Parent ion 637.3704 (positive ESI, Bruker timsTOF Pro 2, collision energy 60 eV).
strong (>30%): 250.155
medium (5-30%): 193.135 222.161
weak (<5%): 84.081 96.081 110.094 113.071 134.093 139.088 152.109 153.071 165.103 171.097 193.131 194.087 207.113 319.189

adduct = [2M+H]+
formula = C15H22N6O2
smiles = Cn1c(CN2CCCCC2Cn2cncn2)cc(=O)n(C)c1=O
